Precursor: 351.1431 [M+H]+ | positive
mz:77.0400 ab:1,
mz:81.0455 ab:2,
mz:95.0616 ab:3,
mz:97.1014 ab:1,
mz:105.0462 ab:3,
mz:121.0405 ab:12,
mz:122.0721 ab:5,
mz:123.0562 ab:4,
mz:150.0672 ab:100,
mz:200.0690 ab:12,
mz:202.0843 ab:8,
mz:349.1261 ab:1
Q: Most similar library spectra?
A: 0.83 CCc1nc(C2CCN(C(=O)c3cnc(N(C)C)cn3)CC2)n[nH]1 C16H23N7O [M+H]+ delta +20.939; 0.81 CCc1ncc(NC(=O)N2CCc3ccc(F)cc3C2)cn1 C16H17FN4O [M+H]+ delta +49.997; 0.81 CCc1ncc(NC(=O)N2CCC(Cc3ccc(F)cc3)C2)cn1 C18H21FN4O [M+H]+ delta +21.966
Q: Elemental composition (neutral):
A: C17H17F3N4O
Q: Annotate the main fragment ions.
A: 202.0843 C10H11F3N+; 200.0690 C10H9F3N+; 150.0672 C7H8N3O+; 123.0562 C6H7N2O+; 121.0405 C6H5N2O+
Q: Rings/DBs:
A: 10
Q: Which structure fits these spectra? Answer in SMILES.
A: O=C(c1[nH]nc2c1CNCC2)N1CCc2cc(C(F)(F)F)ccc2C1
Q: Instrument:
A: Bruker timsTOF Pro 2
Q: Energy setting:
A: 40 eV
Q: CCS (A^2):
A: 206.9
